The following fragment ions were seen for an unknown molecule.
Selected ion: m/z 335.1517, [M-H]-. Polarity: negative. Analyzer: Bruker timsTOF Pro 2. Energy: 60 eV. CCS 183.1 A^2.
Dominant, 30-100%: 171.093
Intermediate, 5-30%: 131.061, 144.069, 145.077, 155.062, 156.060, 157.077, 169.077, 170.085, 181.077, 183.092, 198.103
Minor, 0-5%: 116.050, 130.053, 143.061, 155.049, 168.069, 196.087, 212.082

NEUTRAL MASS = 336.1586
FRAGMENTS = 181.077 C12H9N2-; 171.093 C11H11N2-; 170.085 C11H10N2-
FORMULA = C19H20N4O2
RDBE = 12
SMILES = Cc1ccc2[nH]c(C3CCCN3C(=O)c3cc(C4CC4)no3)nc2c1
NAME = 2-[1-(3-cyclopropyl-1,2-oxazole-5-carbonyl)pyrrolidin-2-yl]-5-methyl-1H-1,3-benzodiazole
